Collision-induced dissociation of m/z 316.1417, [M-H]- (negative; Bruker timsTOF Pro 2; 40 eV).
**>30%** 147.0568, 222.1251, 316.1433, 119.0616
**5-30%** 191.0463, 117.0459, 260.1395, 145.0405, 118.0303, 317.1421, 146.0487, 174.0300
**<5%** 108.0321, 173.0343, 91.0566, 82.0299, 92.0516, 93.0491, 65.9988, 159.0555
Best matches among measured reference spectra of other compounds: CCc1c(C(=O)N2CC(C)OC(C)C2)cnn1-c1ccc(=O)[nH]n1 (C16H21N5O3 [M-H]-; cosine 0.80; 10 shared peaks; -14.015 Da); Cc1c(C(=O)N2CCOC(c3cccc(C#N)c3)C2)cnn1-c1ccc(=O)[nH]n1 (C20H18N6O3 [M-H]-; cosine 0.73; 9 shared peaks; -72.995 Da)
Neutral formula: C15H19N5O3
Structure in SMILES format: CCC1CN(C(=O)c2cnn(-c3ccc(=O)[nH]n3)c2C)CCO1
